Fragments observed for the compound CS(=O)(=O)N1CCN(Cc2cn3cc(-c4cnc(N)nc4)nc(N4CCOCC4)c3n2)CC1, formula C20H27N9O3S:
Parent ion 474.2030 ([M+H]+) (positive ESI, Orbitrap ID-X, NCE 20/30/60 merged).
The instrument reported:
310.1415[1.00] 265.1080[0.15] 266.1154[0.09] 253.1091[0.07] 254.1153[0.06]
239.1043[0.06] 252.1116[0.06] 474.2031[0.05] 282.1106[0.05] 267.1235[0.04]
226.0965[0.04] 225.0889[0.04]
